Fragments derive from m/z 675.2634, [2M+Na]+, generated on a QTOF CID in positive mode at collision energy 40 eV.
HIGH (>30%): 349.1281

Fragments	349.1281 C17H18N4NaO3+
Formula	C17H18N4O3
Rdbe	11
Smiles	Cc1ccc2oc(C(=O)N3CCCC(c4noc(C)n4)C3)cc2n1
